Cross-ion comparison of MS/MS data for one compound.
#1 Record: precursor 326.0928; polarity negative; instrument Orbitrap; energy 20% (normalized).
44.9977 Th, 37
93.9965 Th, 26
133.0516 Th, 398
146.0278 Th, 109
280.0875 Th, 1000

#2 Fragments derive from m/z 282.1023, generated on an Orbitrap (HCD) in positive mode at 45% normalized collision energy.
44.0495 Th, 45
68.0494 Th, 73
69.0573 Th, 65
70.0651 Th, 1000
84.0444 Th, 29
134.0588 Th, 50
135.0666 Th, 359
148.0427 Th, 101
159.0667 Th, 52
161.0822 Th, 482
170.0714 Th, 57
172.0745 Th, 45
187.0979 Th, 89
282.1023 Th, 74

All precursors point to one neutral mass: 281.0946 from 326.0928 as [M+HCOO]-, 281.0950 from 282.1023 as [M+H]+.
Composition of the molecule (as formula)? C11H15N5O2S. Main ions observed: from the [M+HCOO]- precursor, 280.0875 C11H14N5O2S-, 146.0278 C5H8NO2S-, 133.0516 C6H5N4-. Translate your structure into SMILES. N(c1ncnc2[nH]ccc12)C1CC(NS(C)(=O)=O)C1.
